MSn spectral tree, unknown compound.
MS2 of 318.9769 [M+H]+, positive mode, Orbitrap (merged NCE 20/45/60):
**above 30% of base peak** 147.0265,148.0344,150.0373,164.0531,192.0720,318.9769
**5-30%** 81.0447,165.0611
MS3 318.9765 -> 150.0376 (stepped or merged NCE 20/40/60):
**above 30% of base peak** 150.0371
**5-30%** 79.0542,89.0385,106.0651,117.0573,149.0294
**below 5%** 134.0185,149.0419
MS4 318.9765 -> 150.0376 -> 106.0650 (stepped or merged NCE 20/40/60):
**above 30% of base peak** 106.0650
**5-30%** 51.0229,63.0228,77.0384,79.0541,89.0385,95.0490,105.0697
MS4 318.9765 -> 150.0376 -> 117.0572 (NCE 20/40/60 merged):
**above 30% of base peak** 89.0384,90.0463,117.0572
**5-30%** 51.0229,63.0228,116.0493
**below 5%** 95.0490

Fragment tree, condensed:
C10H12IN2S+ -(C2H4IN)-> C8H8NS+ -(CS)-> C7H8N+
C10H12IN2S+ -(C2H4IN)-> C8H8NS+ -(HS)-> C8H7N+
1. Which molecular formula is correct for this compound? C10H11IN2S
2. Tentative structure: Cc1sc(C)c(C2C=CNC=N2)c1I
